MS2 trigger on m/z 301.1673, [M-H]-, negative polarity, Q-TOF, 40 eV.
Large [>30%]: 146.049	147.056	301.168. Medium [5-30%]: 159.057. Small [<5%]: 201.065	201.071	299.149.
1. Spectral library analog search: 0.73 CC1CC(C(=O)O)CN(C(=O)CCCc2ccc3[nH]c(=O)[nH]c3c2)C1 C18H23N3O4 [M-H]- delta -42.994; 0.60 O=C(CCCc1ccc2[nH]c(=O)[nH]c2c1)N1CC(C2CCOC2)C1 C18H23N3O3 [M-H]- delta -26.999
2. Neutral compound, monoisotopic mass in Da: 302.1743
3. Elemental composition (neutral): C16H22N4O2
4. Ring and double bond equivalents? 8
5. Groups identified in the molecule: amide; secondary amine; benzene ring; piperazine; imidazole
6. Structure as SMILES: CC1CNCCN1C(=O)CCCc1ccc2[nH]c(=O)[nH]c2c1
